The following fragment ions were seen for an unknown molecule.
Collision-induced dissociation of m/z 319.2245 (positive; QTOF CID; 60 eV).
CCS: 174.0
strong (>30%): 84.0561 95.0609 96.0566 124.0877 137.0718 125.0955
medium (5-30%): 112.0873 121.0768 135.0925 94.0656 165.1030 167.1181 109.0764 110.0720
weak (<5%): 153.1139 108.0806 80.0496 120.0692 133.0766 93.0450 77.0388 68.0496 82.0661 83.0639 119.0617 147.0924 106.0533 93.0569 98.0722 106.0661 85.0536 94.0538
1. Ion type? [M+H]+
2. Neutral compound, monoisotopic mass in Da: 318.2168
3. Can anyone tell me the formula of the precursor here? C16H27N6O+
4. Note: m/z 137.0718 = C7H9N2O+
5. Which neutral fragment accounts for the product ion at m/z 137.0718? C9H18N4
6. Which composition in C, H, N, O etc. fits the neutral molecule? C16H26N6O
7. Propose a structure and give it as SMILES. CCn1nnc(C)c1CNCC1CCCOC1c1cnn(C)c1
8. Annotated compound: [(1-ethyl-4-methyl-1H-1,2,3-triazol-5-yl)methyl]({[(2R,3S)-2-(1-methyl-1H-pyrazol-4-yl)oxan-3-yl]methyl})amine
